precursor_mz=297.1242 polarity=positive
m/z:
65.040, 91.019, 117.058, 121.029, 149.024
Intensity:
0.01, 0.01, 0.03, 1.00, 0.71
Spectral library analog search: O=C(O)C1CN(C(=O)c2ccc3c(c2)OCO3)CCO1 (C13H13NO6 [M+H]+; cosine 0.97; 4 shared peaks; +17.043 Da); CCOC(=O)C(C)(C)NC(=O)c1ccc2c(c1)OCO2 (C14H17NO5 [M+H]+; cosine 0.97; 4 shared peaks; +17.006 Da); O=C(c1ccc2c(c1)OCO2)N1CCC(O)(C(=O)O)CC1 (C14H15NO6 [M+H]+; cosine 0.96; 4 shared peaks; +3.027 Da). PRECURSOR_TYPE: [M+H]+. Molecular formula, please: C17H16N2O3. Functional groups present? amide; benzene ring; pyridine; pyrrolidine. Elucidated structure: O=C(c1ccc2c(c1)OCO2)N1CCCC1c1ccccn1. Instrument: Bruker timsTOF Pro 2. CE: 60 eV. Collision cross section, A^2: 167.8.
